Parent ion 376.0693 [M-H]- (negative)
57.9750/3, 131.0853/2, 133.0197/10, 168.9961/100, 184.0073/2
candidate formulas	C18H17ClFN3OS (+0.2 ppm), C8H17F5N3O6P (-2.5 ppm), C10H21ClN3O8P (+2.9 ppm), C8H18ClF2N9S2 (-4.6 ppm); 69 CHNOPSFCl formulas within 5 ppm
formula	C18H17ClFN3OS
smiles	Cc1ccc(C2CC2C(=O)NNC(=S)Nc2ccc(F)c(Cl)c2)cc1
name	N-(3-chloro-4-fluorophenyl)-2-{[2-(4-methylphenyl)cyclopropyl]carbonyl}hydrazinecarbothioamide
instrument	Orbitrap ID-X
collision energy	NCE 60%
